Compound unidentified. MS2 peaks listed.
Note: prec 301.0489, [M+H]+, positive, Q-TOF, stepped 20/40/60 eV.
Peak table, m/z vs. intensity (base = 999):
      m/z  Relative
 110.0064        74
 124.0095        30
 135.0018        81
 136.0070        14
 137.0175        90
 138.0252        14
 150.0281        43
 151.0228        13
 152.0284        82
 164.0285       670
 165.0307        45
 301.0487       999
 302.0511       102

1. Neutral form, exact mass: 300.0405
2. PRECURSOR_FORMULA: C10H8F3N6S+
3. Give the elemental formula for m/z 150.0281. C4H3F3N3+
4. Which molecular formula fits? C10H7F3N6S
5. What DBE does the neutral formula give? 9
6. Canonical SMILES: FC(F)(F)c1n[nH]c(CNc2ncnc3sccc23)n1
